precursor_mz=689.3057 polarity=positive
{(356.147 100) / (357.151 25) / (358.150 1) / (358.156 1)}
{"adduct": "[2M+Na]+", "neutral_mass": "333.1576", "formula": "C18H23NO5", "fragments": "356.147 C18H23NNaO5+", "instrument": "Bruker timsTOF Pro 2", "collision_energy": "20/40/60 eV combined", "ccs": "246.3"}
